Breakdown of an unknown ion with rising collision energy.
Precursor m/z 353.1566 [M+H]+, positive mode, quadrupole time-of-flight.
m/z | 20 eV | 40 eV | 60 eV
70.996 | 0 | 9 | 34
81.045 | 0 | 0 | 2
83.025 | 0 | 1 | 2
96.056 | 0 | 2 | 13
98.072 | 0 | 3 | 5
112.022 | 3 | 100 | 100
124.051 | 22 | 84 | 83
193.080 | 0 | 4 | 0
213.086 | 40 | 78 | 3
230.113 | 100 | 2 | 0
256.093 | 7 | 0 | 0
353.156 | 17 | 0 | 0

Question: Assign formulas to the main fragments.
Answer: 230.113 C10H17FN3S+, 213.086 C10H14FN2S+, 124.051 C5H6N3O+
Question: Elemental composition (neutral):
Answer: C15H21FN6OS
Question: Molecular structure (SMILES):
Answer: c1sc(C)nc1CN1CC(F)CC1CNC(=O)Nc1ccnn1C
